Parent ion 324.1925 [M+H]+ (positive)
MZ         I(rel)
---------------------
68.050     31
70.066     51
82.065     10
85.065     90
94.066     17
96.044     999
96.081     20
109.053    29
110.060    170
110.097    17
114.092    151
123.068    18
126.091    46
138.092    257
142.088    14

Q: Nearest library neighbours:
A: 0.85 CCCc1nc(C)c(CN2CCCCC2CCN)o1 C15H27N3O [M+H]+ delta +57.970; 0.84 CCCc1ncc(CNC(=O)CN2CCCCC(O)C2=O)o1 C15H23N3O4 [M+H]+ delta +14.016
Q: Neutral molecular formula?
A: C16H25N3O4
Q: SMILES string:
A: CCCc1nc(C)c(CNC(=O)CN2CCCCC(O)C2=O)o1
Q: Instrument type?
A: Bruker timsTOF Pro 2
Q: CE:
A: 60 eV
Q: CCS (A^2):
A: 172.3
